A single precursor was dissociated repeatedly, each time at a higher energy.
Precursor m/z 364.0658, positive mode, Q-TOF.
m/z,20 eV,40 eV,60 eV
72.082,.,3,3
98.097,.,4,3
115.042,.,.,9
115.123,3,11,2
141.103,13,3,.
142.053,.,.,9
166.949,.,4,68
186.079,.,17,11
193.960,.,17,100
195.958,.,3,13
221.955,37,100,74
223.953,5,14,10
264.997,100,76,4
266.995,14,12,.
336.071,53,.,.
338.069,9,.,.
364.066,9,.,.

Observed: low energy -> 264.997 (C11H10BrN2O+) base peak; high energy -> 193.960 (C8H5BrN+) base peak.
{"adduct": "[M+H]+", "fragments": "336.071 C15H19BrN3O+; 264.997 C11H10BrN2O+; 221.955 C9H5BrNO+; 193.960 C8H5BrN+; 186.079 C11H10N2O+; 141.103 C7H13N2O+; 115.123 C6H15N2+", "formula": "C16H18BrN3O2", "name": "4-(3-bromo-1H-indole-2-carbonyl)-3-propylpiperazin-2-one", "smiles": "[nH]1c(C(=O)N2CCNC(=O)C2CCC)c(Br)c2ccccc12"}
